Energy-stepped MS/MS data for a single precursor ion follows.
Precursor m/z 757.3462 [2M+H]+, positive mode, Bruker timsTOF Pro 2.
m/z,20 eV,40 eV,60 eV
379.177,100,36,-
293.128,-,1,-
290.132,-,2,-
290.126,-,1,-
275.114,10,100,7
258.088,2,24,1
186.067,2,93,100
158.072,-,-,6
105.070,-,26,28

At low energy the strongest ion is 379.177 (C21H23N4O3+), but at high energy 186.067 (C10H8N3O+) outgrows it.
Fragments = 379.177 C21H23N4O3+; 275.114 C13H15N4O3+; 258.088 C13H12N3O3+; 186.067 C10H8N3O+; 105.070 C8H9+
Formula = C21H22N4O3
Smiles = Cc1nc(-c2cccc(C(=O)OC(C)C(=O)NC(C)c3ccccc3)c2)n[nH]1
